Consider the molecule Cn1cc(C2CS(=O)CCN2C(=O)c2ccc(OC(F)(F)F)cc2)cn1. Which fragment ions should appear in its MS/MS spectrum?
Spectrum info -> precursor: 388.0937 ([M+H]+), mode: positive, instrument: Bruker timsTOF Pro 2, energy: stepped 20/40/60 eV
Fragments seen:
msms = [(189.017, 100.0), (388.095, 74.2, "C16H17F3N3O3S+"), (95.030, 12.1), (182.075, 8.8, "C8H12N3S+"), (107.061, 8.8), (161.021, 8.0, "C7H4F3O+"), (370.084, 7.4, "C16H15F3N3O2S+"), (232.059, 6.6), (280.025, 6.0, "C10H9F3NO3S+"), (109.077, 5.5), (312.096, 3.5, "C14H13F3N3O2+"), (264.031, 2.8, "C10H9F3NO2S+"), (150.103, 2.1)]
Ion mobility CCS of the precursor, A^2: 193.8
